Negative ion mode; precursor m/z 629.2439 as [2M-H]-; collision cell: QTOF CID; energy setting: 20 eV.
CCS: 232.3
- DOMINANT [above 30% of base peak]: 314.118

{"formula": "C13H21N3O4S", "fragments": "314.118 C13H20N3O4S-", "rdbe": "5"}
